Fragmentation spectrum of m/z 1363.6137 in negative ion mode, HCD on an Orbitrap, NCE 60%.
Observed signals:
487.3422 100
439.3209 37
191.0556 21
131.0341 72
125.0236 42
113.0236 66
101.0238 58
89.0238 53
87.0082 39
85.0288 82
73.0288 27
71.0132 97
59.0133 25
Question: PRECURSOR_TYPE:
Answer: [M+HCOO]-
Question: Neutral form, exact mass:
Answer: 1318.6194
Question: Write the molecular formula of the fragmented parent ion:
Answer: C64H99O31-
Question: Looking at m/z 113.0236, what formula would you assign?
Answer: C5H5O3-
Question: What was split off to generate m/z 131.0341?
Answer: C59H92O27
Question: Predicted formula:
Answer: C63H98O29
Question: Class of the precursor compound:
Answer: Prenol lipids
Question: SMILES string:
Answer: CC1OC(OC2C(OC(=O)C34C=CC5(C)C(=CCC6C7(C)CC(O)C(OC8OC(CO)C(O)C(O)C8OC8OCC(OC(=O)CC(C)(O)CC(=O)O)C(O)C8O)C(C)(C)C7CCC65C)C3CC(C)(C)CC4)OCC(O)C2OC2OCC(O)C(O)C2O)C(O)C(O)C1O
Question: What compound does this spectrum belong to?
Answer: Tubeimoside 1
Question: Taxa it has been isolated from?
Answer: Bolbostemma paniculatum
